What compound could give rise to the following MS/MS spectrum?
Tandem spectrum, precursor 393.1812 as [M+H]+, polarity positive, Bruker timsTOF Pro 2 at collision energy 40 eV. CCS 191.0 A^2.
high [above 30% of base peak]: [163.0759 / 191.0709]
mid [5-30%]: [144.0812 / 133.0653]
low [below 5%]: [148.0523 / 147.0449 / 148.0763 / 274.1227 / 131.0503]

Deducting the [M+H]+ adduct from the precursor gives 393.1812 - 1.0073 = 392.1739 Da.
At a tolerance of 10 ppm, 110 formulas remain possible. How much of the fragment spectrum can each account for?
C23H24N2O4 +0.8 ppm, 99%
C20H25FN2O5 -2.1 ppm, 100%
C17H25N6O3P +3.4 ppm, 100%
Tie-break: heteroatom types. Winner C23H24N2O4 (+0.8 ppm, RDBE 13); runner-up C20H25FN2O5 needs more element kinds.
Peak-by-peak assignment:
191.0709 C11H11O3+, loss of C12H14N2O
163.0759 C10H11O2+, loss of C13H14N2O2
148.0523 C9H8O2+, loss of C14H17N2O2
144.0812 C10H10N+, loss of C13H15NO4
133.0653 C9H9O+, loss of C14H16N2O3
Candidate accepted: c12ccccc1c(C(C)CC(=O)NC(C(=O)OC)c1ccc3c(c1)CCO3)c[nH]2, C23H24N2O4.
